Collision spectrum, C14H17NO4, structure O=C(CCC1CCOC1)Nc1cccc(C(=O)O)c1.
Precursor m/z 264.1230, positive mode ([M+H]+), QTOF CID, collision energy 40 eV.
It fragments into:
strong (>30%): 81.0697 [C6H9+] 83.0492 [C5H7O+] 121.0283 [C7H5O2+] 136.0396 [C7H6NO2+]
medium (5-30%): 77.0371 [C6H5+] 79.0548 [C6H7+] 85.0285 92.0502 [C6H6N+] 94.0647 [C6H8N+] 108.0452 [C6H6NO+] 120.0450 [C7H6NO+] 138.0542 [C7H8NO2+] 164.0347 [C8H6NO3+]
weak (<5%): 80.0483 [C5H6N+] 91.0388 93.0338 [C6H5O+]
